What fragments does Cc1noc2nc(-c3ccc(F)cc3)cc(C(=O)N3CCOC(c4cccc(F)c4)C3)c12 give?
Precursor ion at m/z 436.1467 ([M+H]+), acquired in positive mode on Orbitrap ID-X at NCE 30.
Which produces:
227.0614 5
239.0620 6
255.0564 15
257.0720 100
271.0883 7
283.0880 50
298.0985 66
299.0824 7
436.1489 6
